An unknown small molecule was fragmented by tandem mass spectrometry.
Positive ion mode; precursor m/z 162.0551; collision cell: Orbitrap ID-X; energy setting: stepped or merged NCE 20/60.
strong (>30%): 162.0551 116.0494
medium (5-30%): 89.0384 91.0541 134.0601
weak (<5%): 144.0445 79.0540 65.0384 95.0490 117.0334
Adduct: [M+H]+
Neutral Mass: 161.0477
Precursor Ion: C9H8NO2+
Fragments: 144.0445 C9H6NO+, 134.0601 C8H8NO+, 116.0494 C8H6N+
Neutral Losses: H2O (water) to 144.0445, CO (carbon monoxide) to 134.0601
Formula: C9H7NO2
Rdbe: 7
Class: Isoquinolines and derivatives
Groups: phenol; benzene ring; pyridine
Smiles: O=c1[nH]ccc2c(O)cccc12
Name: 1,5-isoquinolinediol
